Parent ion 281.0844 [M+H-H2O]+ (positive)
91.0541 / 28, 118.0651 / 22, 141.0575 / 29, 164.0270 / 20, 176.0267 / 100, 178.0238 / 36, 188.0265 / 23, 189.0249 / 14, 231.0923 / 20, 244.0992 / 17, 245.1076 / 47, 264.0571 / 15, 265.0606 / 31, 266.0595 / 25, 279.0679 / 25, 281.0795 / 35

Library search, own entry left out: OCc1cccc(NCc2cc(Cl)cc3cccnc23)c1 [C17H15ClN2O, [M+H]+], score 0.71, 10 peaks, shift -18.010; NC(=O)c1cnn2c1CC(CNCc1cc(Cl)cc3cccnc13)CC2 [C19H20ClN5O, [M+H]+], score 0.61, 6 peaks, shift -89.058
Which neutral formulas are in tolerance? C17H15ClN2O (+1.3 ppm), C8H11FN10S (+1.3 ppm), C15H19FOS2 (+5.2 ppm), C10H12ClFN8 (+6.5 ppm), C13H21Cl2FO2 (-8.6 ppm); 48 CHNOPSFCl formulas within 10 ppm
Predicted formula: C17H15ClN2O
Diagnostic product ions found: 91.0541 = benzyl/tropylium
Elucidated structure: n1cccc2cc(Cl)cc(CNc3ccccc3CO)c12
Identify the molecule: (2-{[(6-chloroquinolin-8-yl)methyl]amino}phenyl)methanol
MS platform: Bruker timsTOF Pro 2
Which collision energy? 40 eV
Collision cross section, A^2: 159.0
